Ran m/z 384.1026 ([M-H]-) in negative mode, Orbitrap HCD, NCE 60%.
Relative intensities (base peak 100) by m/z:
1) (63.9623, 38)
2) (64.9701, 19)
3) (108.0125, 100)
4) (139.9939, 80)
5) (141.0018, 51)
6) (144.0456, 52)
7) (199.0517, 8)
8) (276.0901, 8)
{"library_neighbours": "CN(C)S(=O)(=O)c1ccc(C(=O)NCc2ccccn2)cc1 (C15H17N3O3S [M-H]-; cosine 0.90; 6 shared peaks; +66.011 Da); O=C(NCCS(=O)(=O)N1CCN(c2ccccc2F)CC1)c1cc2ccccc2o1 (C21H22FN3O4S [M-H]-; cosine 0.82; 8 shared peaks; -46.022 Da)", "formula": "C19H19N3O4S", "fragments": "144.0456 C9H6NO-, 139.9939 C6H4O2S-, 108.0125 C2H6NO2S-", "smiles": "CN(C)S(=O)(=O)c1ccc(C(=O)NCc2ccnc(-c3ccco3)c2)cc1"}
